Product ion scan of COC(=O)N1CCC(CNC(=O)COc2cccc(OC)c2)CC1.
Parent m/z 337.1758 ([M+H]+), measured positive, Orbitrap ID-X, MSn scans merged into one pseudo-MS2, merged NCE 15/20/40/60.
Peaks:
42.0337:5[C2H4N+] 44.0494:4[C2H6N+] 69.0697:5[C5H9+] 98.0962:100[C6H12N+] 109.0645:5[C7H9O+] 121.0646:6[C8H9O+] 125.0594:6[C7H9O2+] 137.0595:15[C8H9O2+] 151.0389:5[C8H7O3+] 287.1391:17[C16H19N2O3+] 305.1495:95[C16H21N2O4+] 337.1730:10
